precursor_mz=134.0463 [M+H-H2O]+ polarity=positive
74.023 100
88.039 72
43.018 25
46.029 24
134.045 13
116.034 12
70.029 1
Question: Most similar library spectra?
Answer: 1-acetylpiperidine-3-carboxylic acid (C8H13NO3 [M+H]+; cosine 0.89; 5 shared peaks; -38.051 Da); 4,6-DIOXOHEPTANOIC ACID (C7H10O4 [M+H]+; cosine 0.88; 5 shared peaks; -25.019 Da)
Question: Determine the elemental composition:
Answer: C5H5N5O
Question: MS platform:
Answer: Orbitrap ID-X, MSn scans merged into one pseudo-MS2
Question: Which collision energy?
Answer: stepped or merged NCE 15/20/40/60
